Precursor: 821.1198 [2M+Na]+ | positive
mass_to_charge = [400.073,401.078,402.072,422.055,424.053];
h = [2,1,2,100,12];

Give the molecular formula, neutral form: C16H18ClN3O5S
MS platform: Bruker timsTOF Pro 2
CE: 20 eV
CCS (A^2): 271.1
